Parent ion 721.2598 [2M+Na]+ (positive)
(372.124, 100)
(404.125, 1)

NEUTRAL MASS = 349.1350
FORMULA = C16H17F2N5O2
INSTRUMENT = Bruker timsTOF Pro 2
COLLISION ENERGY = stepped 20/40/60 eV
CCS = 259.4
